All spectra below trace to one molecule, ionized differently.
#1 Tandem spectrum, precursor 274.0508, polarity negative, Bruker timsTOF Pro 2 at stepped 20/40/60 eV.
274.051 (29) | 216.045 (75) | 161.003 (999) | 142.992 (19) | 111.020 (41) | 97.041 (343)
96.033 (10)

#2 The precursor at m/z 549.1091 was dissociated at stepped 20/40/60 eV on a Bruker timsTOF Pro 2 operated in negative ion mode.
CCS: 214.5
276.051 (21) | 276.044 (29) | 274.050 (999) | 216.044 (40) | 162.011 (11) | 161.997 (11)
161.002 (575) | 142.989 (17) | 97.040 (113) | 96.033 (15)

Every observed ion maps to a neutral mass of 275.0581 from 274.0508 as [M-H]-, 275.0582 from 549.1091 as [2M-H]-.
{"formula": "C9H13N3O5S", "fragments": "from the [M-H]- precursor, 216.045 C7H10N3O3S-, 161.003 C4H5N2O3S-, 97.041 C4H5N2O-", "smiles": "C=CCN(CC(=O)O)S(=O)(=O)c1c(N)noc1C"}
